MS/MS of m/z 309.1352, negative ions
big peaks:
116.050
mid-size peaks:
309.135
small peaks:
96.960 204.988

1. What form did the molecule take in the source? [M-H]-
2. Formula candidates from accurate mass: C14H22ClF3N2 (+0.4 ppm), C9H19F5N4O2 (-1.1 ppm), C17H18N4O2 (-1.6 ppm), C14H27FO2S2 (-3.8 ppm); 18 CHNOPSFCl formulas within 5 ppm
3. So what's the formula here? C17H18N4O2
4. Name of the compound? N-{1-[(oxolan-2-yl)methyl]-1H-pyrazol-4-yl}-1H-indole-5-carboxamide
5. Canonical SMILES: O=C(Nc1cnn(CC2CCCO2)c1)c1ccc2[nH]ccc2c1
6. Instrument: Orbitrap ID-X
7. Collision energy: NCE 45
